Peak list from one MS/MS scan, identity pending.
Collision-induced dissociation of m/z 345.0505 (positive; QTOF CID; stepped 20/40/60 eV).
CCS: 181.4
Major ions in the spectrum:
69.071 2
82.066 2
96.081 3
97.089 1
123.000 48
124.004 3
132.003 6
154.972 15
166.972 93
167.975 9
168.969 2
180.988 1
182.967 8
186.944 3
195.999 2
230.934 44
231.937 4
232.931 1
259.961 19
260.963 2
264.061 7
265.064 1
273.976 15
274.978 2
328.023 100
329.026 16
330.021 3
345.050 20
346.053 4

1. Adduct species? [M+H]+
2. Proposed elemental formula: C14H17ClN2O2S2
3. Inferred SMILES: CC1CC(N)CCN1S(=O)(=O)c1cc2cc(Cl)ccc2s1
4. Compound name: 1-[(5-chloro-1-benzothiophen-2-yl)sulfonyl]-2-methylpiperidin-4-amine
